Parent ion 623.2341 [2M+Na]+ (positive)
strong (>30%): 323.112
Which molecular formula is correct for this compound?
C15H16N4O3
MS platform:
Bruker timsTOF Pro 2
CE:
20 eV
Collision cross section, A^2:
261.7
